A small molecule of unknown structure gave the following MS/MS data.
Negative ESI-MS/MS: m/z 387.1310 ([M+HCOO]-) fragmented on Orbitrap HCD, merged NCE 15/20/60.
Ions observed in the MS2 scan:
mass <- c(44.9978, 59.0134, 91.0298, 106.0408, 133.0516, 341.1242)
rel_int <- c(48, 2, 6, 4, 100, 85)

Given [M+HCOO]-, one obtains M = 387.1310 - 44.9982 = 342.1328 Da.
formula_candidates=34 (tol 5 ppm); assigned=C17H18N4O4; error=0.0 ppm; rdbe=11
So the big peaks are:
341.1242 C17H17N4O4-, loss of formic acid from the adduct (CH2O2)
133.0516 C6H5N4-, loss of C12H14O6
Substructure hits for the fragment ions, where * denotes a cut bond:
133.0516 *n1ccc2c(N)ncnc21
It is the C17H18N4O4 compound drawn as c1ccccc1C(O)C1OC(n2ccc3c(N)ncnc32)C(O)C1O.
